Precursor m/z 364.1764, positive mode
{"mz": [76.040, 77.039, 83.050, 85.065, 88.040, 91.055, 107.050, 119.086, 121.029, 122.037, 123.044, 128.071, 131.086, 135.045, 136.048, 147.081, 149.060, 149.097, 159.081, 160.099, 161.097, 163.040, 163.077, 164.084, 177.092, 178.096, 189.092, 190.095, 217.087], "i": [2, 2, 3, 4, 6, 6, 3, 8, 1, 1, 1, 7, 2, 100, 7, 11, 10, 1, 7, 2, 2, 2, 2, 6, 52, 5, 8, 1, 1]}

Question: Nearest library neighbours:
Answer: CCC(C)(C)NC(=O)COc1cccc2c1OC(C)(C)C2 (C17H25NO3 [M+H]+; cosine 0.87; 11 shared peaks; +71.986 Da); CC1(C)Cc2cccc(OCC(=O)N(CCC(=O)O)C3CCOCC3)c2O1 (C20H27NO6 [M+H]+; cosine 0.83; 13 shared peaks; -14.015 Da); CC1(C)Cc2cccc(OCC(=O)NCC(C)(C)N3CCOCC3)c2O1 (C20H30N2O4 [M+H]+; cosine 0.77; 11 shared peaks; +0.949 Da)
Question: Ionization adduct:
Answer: [M+H]+
Question: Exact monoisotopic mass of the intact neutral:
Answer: 363.1682
Question: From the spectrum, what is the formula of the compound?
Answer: C19H25NO6
Question: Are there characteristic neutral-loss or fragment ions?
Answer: 91.055 = benzyl/tropylium
Question: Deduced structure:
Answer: CC1(C)Cc2cccc(OCC(=O)N(CC(=O)O)C3CCOCC3)c2O1
Question: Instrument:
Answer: Bruker timsTOF Pro 2
Question: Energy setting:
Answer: 40 eV
Question: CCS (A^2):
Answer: 187.4
